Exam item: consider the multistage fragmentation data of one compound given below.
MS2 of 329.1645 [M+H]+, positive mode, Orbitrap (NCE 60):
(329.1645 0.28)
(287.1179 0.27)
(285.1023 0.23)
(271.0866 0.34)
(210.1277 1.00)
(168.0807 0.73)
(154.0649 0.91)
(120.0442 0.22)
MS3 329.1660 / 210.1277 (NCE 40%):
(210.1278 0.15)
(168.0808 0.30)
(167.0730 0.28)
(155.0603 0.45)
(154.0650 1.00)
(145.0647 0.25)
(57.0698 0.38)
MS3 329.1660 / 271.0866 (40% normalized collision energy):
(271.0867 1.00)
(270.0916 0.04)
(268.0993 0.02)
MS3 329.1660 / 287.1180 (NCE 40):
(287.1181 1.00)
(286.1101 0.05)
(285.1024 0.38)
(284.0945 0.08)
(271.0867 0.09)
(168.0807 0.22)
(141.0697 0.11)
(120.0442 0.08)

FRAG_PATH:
C22H21N2O+, minus C4H10 gives C18H11N2O+
C22H21N2O+, minus C3H6 gives C19H15N2O+
1. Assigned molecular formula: C22H20N2O
2. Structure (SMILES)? CC(C)Cc1nc2ccccc2c(=O)n1-c1cccc2ccccc12
